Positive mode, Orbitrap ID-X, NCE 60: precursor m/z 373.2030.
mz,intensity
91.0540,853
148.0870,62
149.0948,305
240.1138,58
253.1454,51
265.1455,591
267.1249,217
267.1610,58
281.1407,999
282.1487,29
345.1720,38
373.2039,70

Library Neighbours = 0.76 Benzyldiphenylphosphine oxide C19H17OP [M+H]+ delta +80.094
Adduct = [M+H]+
Neutral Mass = 372.1950
Formula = C23H24N4O
Groups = aniline nitrogen, benzene ring, pyrimidine
Smiles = c12nc(N3CCOc4ccccc43)nc(NCc3ccccc3)c1CCCC2
